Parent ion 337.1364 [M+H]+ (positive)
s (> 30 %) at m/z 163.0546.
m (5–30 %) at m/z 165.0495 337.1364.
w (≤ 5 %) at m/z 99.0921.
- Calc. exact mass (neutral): 336.1290
- Formula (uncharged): C12H24N4O3S2
- Which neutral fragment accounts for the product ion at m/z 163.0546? C7H14N2OS
- Structure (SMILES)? CSCC(=O)N1CCN(S(=O)(=O)N2CCN(C)CC2)CC1
- Which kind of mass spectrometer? Bruker timsTOF Pro 2
- CE: 20 eV
- Collision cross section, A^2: 166.8
